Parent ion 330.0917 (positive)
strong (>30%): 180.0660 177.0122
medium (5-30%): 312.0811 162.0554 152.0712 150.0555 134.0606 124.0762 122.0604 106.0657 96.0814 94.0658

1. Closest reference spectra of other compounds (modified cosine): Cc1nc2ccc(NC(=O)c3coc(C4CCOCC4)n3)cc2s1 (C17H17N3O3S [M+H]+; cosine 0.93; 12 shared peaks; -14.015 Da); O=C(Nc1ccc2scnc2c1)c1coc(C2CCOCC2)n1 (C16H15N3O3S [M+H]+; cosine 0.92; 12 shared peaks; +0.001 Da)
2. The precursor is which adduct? [M+H]+
3. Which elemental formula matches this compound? C16H15N3O3S
4. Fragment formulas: 180.0660 C9H10NO3+, 177.0122 C8H5N2OS+, 152.0712 C8H10NO2+, 150.0555 C8H8NO2+, 124.0762 C7H10NO+, 122.0604 C7H8NO+, 106.0657 C7H8N+, 94.0658 C6H8N+
5. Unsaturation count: 11
6. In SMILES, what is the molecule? s1cnc2ccc(NC(=O)c3coc(C4CCOCC4)n3)cc12
7. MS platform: Bruker timsTOF Pro 2
8. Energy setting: 40 eV
9. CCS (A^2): 188.1
